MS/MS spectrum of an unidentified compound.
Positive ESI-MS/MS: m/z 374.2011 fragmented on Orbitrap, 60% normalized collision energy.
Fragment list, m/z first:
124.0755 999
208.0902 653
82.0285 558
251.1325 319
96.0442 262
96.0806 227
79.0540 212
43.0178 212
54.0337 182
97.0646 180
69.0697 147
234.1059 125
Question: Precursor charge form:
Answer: [M+H]+
Question: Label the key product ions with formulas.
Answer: 251.1325 C12H19N4S+, 208.0902 C10H14N3S+, 124.0755 C7H10NO+, 96.0442 C5H6NO+, 82.0285 C4H4NO+
Question: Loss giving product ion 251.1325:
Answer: C7H9NO
Question: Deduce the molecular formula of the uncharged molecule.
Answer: C19H27N5OS
Question: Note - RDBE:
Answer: 9
Question: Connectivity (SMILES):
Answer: CSc1nc(C2CC2)cc(N2CCN(Cc3ncoc3C(C)C)CC2)n1
